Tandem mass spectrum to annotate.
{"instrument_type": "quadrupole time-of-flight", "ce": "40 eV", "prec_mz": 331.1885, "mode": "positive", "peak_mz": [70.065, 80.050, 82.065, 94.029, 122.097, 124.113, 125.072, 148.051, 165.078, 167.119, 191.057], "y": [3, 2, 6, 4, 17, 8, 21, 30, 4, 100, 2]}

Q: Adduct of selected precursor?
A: [M+H]+
Q: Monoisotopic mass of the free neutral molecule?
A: 330.1804
Q: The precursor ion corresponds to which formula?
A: C16H23N6O2+
Q: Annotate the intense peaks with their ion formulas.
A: 167.119 C9H15N2O+; 165.078 C7H9N4O+; 148.051 C7H6N3O+; 125.072 C6H9N2O+; 124.113 C8H14N+; 122.097 C8H12N+; 94.029 C5H4NO+; 82.065 C5H8N+
Q: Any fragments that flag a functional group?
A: 70.065 = pyrrolinium (proline/pyrrolidine immonium)
Q: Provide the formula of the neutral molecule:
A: C16H22N6O2
Q: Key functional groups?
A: tertiary amine, urea, pyrrolidine, furan
Q: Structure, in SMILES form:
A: c1coc(-c2n[nH]c(CNC(=O)NCC3CCN(C4CC4)C3)n2)c1
Q: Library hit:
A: 3-[(1-cyclopropylpyrrolidin-3-yl)methyl]-1-{[3-(furan-2-yl)-1H-1,2,4-triazol-5-yl]methyl}urea
